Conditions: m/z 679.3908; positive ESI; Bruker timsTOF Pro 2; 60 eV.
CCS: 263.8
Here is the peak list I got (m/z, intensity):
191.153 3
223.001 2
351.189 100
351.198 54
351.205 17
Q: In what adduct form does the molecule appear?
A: [2M+Na]+
Q: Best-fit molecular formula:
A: C17H24N6O
Q: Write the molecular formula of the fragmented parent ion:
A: C34H48N12NaO2+
Q: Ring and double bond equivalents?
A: 9
Q: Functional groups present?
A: alcohol; secondary amine; nitrile
Q: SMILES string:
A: Cc1c(CNC2CCCCC2n2cc(CO)nn2)cc(C#N)n1C
